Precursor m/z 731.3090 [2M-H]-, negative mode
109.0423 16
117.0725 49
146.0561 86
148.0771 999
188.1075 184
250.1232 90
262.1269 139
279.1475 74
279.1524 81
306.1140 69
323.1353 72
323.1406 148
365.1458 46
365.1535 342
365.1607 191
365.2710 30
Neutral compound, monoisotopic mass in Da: 366.1580
What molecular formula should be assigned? C21H22N2O4
Which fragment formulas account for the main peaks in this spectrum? 323.1406 C19H19N2O3-, 188.1075 C12H14NO-, 148.0771 C9H10NO-
Functional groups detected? carboxylic acid, amide, benzene ring
Structure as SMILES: CC(=O)N1CCc2ccccc2C1CC(=O)NCc1cccc(C(=O)O)c1
Which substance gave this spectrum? 3-{[2-(2-acetyl-1,2,3,4-tetrahydroisoquinolin-1-yl)acetamido]methyl}benzoic acid
Instrument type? Bruker timsTOF Pro 2
Energy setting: 60 eV
Collision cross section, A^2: 264.5
